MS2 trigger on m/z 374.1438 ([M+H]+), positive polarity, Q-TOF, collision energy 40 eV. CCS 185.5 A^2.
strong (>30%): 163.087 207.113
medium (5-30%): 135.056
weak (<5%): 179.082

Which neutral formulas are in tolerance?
C15H18F3N5O3 (+0.9 ppm), C20H21ClFN3O (+2.2 ppm), C11H22F6N3O2P (+3.1 ppm); 86 CHNOPSFCl formulas within 10 ppm
What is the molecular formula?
C15H18F3N5O3
Rings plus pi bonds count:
8
Propose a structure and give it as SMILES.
CCn1nc(C(=O)NCc2nc(C(F)(F)F)no2)c2c1C(C)OC(C)C2
